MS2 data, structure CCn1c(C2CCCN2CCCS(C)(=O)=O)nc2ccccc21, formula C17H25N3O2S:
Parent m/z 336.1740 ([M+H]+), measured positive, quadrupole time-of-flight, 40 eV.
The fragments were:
110.0972 4
121.0328 59
123.0286 3
147.0929 10
178.1352 2
190.0906 100
192.0876 6
Collision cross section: 175.5
